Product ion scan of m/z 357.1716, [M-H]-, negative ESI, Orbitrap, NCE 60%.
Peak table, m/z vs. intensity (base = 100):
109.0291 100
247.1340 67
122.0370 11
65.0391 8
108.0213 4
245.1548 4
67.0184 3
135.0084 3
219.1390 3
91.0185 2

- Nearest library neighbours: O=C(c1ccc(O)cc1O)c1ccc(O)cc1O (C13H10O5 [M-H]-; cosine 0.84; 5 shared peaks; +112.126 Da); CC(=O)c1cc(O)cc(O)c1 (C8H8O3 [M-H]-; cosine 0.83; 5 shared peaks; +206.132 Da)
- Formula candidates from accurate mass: C14H24ClFN8 (-2.2 ppm), C21H26O5 (+2.4 ppm), C13H31ClN4O3S (-4.6 ppm), C16H27ClN4O3 (+4.8 ppm), C10H25F2N8O2P (-4.9 ppm); 30 CHNOPSFCl formulas within 5 ppm
- Provide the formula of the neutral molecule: C21H26O5
- RDBE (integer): 9
- Biosynthetic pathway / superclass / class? Polyketides / Aromatic polyketides / Catechols with side chains
- Known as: Malabaricone C
- Inferred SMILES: O=C(CCCCCCCCc1ccc(O)c(O)c1)c1c(O)cccc1O
- Genus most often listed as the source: Myristica
